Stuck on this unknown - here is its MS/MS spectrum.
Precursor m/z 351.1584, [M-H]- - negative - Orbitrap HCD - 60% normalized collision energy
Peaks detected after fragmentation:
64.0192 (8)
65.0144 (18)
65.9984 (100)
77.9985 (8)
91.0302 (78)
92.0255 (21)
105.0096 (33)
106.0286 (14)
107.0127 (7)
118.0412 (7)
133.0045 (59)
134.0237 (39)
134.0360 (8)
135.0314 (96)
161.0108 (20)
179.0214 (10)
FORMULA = C18H20N6O2
SMILES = Cc1cccc(N2CCN(C(=O)c3[nH]nc4c(=O)[nH]cnc34)CC2)c1C
